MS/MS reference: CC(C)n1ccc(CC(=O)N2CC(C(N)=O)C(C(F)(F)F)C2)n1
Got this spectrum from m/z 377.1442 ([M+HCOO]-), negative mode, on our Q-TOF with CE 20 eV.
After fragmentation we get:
291.1258,100 (C14H16FN4O2-)
311.1320,66 (C14H17F2N4O2-)
271.1201,61 (C14H15N4O2-)
166.0990,13 (C8H12N3O-)
121.0405,11 (C6H5N2O-)
141.0470,11 (C6H6FN2O-)
112.0205,6 (C5H3FNO-)
331.1395,6 (C14H18F3N4O2-)
161.0540,4
377.1424,2
Ion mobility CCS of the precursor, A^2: 179.5
